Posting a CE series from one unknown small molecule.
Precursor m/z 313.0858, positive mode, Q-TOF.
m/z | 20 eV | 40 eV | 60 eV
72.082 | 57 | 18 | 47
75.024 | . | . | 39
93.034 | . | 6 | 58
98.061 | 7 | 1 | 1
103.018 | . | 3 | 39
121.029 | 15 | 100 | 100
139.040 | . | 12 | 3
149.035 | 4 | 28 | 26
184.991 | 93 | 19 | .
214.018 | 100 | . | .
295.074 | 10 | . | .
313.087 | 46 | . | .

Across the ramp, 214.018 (C8H8NO4S+) is the base peak at the low end and 121.029 (C7H5O2+) at the high end.
adduct	[M+H]+
formula	C13H16N2O5S
smiles	C1CC1N(C)C(=O)CNS(=O)(=O)c1ccc(C(=O)O)cc1
